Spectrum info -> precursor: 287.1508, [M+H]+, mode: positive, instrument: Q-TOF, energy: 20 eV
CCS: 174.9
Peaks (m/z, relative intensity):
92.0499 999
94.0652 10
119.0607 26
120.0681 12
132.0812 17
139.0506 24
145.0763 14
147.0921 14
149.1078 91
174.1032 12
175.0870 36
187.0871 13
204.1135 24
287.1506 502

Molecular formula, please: C15H18N4O2
Deduced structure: Cc1noc(C)c1NC(=O)N(Cc1cccnc1)C1CC1
